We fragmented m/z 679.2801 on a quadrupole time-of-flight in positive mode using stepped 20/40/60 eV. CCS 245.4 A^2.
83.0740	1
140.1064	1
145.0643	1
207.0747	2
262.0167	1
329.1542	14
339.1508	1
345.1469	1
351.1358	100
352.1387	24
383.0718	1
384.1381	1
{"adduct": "[2M+Na]+", "formula": "C15H24N2O4S", "groups": "alcohol, tertiary amine, sulfonamide, benzene ring, pyrrolidine", "name": "1-[3-(2,5-dimethylphenoxy)-2-hydroxypropyl]pyrrolidine-3-sulfonamide", "smiles": "Cc1ccc(C)c(OCC(O)CN2CCC(S(N)(=O)=O)C2)c1"}
